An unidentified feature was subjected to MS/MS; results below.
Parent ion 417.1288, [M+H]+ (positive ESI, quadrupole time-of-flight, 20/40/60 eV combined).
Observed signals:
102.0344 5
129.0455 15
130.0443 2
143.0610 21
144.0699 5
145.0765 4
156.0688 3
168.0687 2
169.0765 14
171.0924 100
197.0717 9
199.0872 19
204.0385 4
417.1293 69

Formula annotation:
C19H15F3N6O2
Structure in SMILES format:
CC(Cc1cnc2ccccc2n1)c1nc(-c2cnc(OCC(F)(F)F)cn2)no1
Compound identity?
2-(2-{3-[5-(2,2,2-trifluoroethoxy)pyrazin-2-yl]-1,2,4-oxadiazol-5-yl}propyl)quinoxaline
